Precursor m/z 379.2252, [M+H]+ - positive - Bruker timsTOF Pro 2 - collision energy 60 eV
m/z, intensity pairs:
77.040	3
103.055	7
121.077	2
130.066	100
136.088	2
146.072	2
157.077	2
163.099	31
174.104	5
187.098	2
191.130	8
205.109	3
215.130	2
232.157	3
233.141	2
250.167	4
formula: C21H26N6O
smiles: CNC(=O)c1nc(C)c(C)c(N2CCC(NCc3ccc4[nH]ccc4c3)C2)n1
name: 4-[(3R)-3-{[(1H-indol-5-yl)methyl]amino}pyrrolidin-1-yl]-N,5,6-trimethylpyrimidine-2-carboxamide
